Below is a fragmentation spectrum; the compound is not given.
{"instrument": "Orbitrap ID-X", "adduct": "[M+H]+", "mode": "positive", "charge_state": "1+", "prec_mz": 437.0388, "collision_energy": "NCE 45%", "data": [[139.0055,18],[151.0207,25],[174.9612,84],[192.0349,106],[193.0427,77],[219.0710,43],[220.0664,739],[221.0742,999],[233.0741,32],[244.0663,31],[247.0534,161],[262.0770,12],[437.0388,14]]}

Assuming [M+H]+, what neutral mass results? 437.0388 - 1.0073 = 436.0315 Da.
Accurate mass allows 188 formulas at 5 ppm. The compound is C19H17ClN2O4S2 (-0.7 ppm, 12 rings plus double bonds).
Product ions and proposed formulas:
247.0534 C12H11N2O2S+, loss of C7H7ClO2S
233.0741 C12H13N2OS+, loss of C7H5ClO3S
221.0742 C11H13N2OS+, loss of C8H5ClO3S
220.0664 C11H12N2OS+, loss of C8H6ClO3S
193.0427 C9H9N2OS+, loss of C10H9ClO3S
192.0349 C9H8N2OS+, loss of C10H10ClO3S
174.9612 C6H4ClO2S+, loss of C13H14N2O2S
Rough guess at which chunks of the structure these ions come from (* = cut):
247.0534 *C(=O)Nc1nc(-c2ccc(OCC)cc2)cs1
221.0742 *Nc1nc(-c2ccc(OCC)cc2)cs1
220.0664 *Nc1nc(-c2ccc(OCC)cc2)cs1
193.0427 *Nc1nc(-c2ccc(O*)cc2)cs1
The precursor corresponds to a C19H17ClN2O4S2 species with structure CCOc1ccc(-c2csc(NC(=O)CS(=O)(=O)c3ccc(Cl)cc3)n2)cc1.
